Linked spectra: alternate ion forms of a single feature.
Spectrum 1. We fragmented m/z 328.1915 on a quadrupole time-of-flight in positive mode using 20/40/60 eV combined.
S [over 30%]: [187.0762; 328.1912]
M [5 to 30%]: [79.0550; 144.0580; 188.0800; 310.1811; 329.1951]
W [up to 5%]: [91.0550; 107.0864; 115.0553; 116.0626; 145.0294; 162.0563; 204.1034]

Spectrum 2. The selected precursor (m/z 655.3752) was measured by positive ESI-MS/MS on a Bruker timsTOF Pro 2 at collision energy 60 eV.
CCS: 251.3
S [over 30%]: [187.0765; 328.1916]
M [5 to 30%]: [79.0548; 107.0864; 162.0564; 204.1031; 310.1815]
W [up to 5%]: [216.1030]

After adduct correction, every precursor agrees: 327.1842 from 328.1915 as [M+H]+; 327.1840 from 655.3752 as [2M+H]+.
formula: C20H25NO3
fragments: from the [M+H]+ precursor, 310.1811 C20H24NO2+; 204.1034 C12H14NO2+; 187.0762 C12H11O2+; 144.0580 C10H8O+; 79.0550 C6H7+
smiles: CC(C)c1ccc2occ(C(=O)N3CCC(O)C34CCCC4)c2c1
